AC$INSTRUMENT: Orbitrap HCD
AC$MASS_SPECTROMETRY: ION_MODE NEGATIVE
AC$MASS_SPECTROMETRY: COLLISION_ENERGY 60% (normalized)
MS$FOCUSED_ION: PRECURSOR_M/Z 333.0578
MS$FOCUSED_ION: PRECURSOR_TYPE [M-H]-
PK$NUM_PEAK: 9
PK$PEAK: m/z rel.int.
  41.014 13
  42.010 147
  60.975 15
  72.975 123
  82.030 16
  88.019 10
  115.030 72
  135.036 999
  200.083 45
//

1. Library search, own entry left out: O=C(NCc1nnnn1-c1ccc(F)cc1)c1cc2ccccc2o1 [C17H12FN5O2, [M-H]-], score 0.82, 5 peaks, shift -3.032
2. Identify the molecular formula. C13H11FN6O2S
3. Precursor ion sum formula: C13H10FN6O2S-
4. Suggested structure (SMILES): Cc1cc(NC(=O)CSc2nnnn2-c2ccccc2F)no1
